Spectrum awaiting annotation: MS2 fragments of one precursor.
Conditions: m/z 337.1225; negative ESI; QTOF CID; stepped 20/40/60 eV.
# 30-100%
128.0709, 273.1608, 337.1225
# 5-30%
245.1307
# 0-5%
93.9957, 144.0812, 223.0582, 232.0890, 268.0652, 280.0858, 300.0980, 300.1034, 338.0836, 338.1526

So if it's [M-H]-, the molecule itself is 337.1225 + 1.0073 = 338.1298 Da.
Taking C16H22N2O4S from the 68 candidates at 10 ppm (-0.7 ppm error, RDBE 7).
MS2 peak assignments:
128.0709 C6H10NO2-, loss of C10H11NO2S
93.9957 CH4NO2S-, loss of C15H17NO2
Structural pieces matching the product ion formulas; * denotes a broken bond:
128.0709 *N(*)C(=O)C1OCCC1C
93.9957 *S(=O)(=O)NC
Spectrum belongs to N-methyl-2-[(2S,3R)-3-methyloxolane-2-carbonyl]-1,2,3,4-tetrahydroisoquinoline-5-sulfonamide (C16H22N2O4S); structure given as O=S(=O)(NC)c1cccc2c1CCN(C(=O)C1OCCC1C)C2.
